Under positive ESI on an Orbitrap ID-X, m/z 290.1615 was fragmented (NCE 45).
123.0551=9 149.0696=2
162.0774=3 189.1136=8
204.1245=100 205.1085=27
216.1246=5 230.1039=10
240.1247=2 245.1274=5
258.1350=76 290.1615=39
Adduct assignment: [M+H]+. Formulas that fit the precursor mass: C14H19N5O2 (+1.2 ppm), C14H27NOS2 (+2.8 ppm), C11H23ClF3N3 (+3.3 ppm); 7 CHNOPSFCl formulas within 5 ppm. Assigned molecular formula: C14H19N5O2. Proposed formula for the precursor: C14H20N5O2+. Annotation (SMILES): COCCc1nc(-c2cnc(C3CCCC3)nc2N)no1.
